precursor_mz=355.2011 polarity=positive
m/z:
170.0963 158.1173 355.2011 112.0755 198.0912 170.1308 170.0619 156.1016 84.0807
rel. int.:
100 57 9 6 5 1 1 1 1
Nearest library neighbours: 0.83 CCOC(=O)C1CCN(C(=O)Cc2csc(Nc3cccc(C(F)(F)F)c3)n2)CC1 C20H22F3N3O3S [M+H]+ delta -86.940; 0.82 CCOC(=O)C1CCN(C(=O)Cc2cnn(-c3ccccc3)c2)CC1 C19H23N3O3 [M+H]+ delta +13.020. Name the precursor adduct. [M+H]+. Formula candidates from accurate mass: C19H28F2N2S (-0.9 ppm), C21H26N2O3 (-1.5 ppm), C13H28ClFN6O2 (-2.3 ppm); 21 CHNOPSFCl formulas within 5 ppm. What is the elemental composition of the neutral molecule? C21H26N2O3. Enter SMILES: CCOC(=O)C1CCN(C(=O)Cc2cccn2-c2ccc(C)cc2)CC1. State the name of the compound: ETHYL 1-{2-[1-(4-METHYLPHENYL)-1H-PYRROL-2-YL]ACETYL}PIPERIDINE-4-CARBOXYLATE. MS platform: Orbitrap ID-X. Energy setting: NCE 30.
